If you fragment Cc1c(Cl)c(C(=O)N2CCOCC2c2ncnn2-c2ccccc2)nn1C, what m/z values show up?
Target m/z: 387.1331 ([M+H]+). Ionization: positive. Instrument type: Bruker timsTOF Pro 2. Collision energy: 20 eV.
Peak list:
157.0164 100 C6H6ClN2O+
387.1358 99 C18H20ClN6O2+
302.0814 62
242.0710 47
188.0835 13
146.0715 12 C8H8N3+
200.0585 9 C8H11ClN3O+
CCS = 187.5
